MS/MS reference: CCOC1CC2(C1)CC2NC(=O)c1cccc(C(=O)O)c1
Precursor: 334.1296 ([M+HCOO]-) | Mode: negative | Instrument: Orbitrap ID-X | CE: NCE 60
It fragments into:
41.0028; 12 | 41.9981; 100 | 43.0184; 15 | 44.9977; 6 | 65.0391; 8 | 83.0497; 70 | 92.0500; 10 | 119.0496; 30 | 120.0449; 80 | 146.0605; 42 | 161.0475; 24
